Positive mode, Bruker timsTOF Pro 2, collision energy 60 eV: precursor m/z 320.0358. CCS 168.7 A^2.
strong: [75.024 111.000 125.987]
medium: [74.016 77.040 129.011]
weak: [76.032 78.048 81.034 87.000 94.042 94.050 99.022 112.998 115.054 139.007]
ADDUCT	[M+H]+
FORMULA	C12H14ClNO5S
SMILES	COc1ccc(Cl)cc1S(=O)(=O)NC1CC(C(=O)O)C1
NAME	3-(5-chloro-2-methoxybenzenesulfonamido)cyclobutane-1-carboxylic acid
